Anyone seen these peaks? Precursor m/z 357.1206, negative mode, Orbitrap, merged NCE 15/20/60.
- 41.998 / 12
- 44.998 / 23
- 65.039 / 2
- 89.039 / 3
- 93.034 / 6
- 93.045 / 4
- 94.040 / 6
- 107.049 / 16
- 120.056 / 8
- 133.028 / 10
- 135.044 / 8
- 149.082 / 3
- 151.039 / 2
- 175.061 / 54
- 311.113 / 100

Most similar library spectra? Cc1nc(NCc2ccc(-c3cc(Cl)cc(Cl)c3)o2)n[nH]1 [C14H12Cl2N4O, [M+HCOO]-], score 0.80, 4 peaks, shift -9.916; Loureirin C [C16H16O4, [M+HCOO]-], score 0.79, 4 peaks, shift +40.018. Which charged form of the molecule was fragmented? [M+HCOO]-. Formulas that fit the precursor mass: C15H24Cl2F2 (+0.3 ppm), C16H16N4O3 (+0.5 ppm), C8H17F5N4O3 (+1.0 ppm), C12H21FO8 (+1.1 ppm), C11H19F3N4OS (-2.5 ppm); 22 CHNOPSFCl formulas within 5 ppm. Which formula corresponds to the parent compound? C16H16N4O3. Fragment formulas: 44.998 CHO2-; 41.998 CNO-. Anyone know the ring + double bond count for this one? 11. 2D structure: O=C(Cc1ccc2c(c1)OCO2)N1CC(Nc2ccncn2)C1. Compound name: 2-(2H-1,3-benzodioxol-5-yl)-1-{3-[(pyrimidin-4-yl)amino]azetidin-1-yl}ethan-1-one.
